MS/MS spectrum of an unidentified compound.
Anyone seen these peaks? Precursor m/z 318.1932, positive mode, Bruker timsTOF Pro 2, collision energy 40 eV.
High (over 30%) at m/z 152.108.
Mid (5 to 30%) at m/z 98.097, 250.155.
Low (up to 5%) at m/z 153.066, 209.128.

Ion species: [M+H]+
Monoisotopic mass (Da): 317.1852
Which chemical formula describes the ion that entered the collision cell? C16H24N5O2+
Main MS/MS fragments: 250.155 C13H20N3O2+, 152.108 C9H14NO+, 98.097 C6H12N+
What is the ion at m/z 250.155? C13H20N3O2+
What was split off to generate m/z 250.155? C3H4N2
Neutral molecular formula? C16H23N5O2
Unsaturation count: 8
Q: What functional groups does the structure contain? amide, piperidine, pyrazole
Proposed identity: 4-(3-methyl-1,2,4-oxadiazol-5-yl)-1-{2-[(1H-pyrazol-1-yl)methyl]piperidin-1-yl}butan-1-one
Q: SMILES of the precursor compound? Cc1noc(CCCC(=O)N2CCCCC2Cn2cccn2)n1
